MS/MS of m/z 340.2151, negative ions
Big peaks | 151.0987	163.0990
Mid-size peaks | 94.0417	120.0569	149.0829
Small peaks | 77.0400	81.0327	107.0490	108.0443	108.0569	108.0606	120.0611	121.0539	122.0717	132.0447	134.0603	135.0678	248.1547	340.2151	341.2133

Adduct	[M-H]-
Candidate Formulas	C11H29ClFN9 (+1.5 ppm), C19H27N5O (+2.4 ppm), C16H33F2NO2S (+6.9 ppm); 17 CHNOPSFCl formulas within 10 ppm
Formula	C19H27N5O
Groups	amide, tertiary amine, benzene ring, piperidine
Smiles	C1CC(c2nnc[nH]2)CCN1CC(=O)N(Cc1ccccc1)C(C)C
Name	N-benzyl-N-(propan-2-yl)-2-[4-(4H-1,2,4-triazol-3-yl)piperidin-1-yl]acetamide
Instrument	Bruker timsTOF Pro 2
Collision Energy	40 eV
Ccs	192.7
